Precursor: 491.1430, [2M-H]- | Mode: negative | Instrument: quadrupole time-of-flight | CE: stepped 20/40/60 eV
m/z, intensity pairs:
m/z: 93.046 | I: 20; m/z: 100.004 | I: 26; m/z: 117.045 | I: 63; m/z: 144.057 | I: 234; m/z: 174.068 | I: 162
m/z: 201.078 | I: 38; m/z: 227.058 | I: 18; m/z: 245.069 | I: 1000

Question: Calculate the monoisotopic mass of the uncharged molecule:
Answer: 246.0753
Question: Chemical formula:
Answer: C11H10N4O3
Question: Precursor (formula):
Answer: C22H19N8O6-
Question: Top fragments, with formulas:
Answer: 245.069 C11H9N4O3-; 201.078 C10H9N4O-; 174.068 C9H8N3O-; 144.057 C8H6N3-
Question: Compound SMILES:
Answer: O=C(O)CNC(=O)c1cnn(-c2cccnc2)c1
